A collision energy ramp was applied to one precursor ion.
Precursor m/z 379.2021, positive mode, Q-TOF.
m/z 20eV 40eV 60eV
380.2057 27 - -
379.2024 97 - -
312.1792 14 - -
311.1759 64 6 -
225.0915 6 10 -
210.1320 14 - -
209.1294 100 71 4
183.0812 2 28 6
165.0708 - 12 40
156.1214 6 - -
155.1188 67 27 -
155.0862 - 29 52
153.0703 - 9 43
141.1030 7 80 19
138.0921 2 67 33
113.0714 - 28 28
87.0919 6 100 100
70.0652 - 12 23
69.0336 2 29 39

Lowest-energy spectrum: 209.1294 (C11H17N2O2+) on top. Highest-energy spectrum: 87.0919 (C4H11N2+) on top.
{"adduct": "[M+H]+", "fragments": "311.1759 C19H23N2O2+; 209.1294 C11H17N2O2+; 183.0812 C13H11O+; 165.0708 C13H9+; 155.1188 C8H15N2O+; 155.0862 C12H11+; 153.0703 C12H9+; 141.1030 C7H13N2O+", "formula": "C23H26N2O3", "smiles": "O=C(CCOc1ccccc1-c1ccccc1)N1CCN(C(=O)C2CC2)CC1"}
